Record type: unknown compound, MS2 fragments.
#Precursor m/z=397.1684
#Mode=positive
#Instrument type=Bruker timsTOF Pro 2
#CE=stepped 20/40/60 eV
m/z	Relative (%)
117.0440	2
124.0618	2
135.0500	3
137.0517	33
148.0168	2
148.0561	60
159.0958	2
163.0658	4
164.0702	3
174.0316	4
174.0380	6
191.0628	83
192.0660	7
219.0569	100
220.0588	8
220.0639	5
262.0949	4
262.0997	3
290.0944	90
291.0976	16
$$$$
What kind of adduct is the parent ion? [M+H]+
State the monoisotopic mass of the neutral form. 396.1598
How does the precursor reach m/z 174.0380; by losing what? C11H17N3O2
What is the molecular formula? C21H21FN4O3
Q: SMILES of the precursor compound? Cc1ccc(NC(=O)CN(C)C(=O)CCc2nc(-c3ccc(F)cc3)no2)cc1
